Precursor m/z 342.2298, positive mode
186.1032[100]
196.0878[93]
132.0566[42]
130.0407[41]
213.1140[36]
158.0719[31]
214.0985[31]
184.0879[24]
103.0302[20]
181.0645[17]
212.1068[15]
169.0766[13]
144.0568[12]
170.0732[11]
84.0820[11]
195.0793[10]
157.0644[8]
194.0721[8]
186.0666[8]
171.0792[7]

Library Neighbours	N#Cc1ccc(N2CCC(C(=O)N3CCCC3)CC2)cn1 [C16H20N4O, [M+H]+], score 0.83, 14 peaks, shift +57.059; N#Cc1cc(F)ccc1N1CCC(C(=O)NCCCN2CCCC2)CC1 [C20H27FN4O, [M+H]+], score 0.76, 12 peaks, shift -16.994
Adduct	[M+H]+
Candidate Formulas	C19H27N5O (+2.8 ppm), C15H32FNO6 (+3.4 ppm), C11H31N7O3S (+4.7 ppm), C15H33ClFN3O2 (-5.9 ppm), C16H31N5OS (-7.1 ppm); 17 CHNOPSFCl formulas within 10 ppm
Formula	C19H27N5O
Fragments	196.0878 C12H10N3+, 186.1032 C11H12N3+, 132.0566 C7H6N3+
Rdbe	9
Smiles	c1nc(C#N)ccc1N1CCC(C(=O)NCCCN2CCCC2)CC1
Instrument	Bruker timsTOF Pro 2
Collision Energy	60 eV
Ccs	180.3
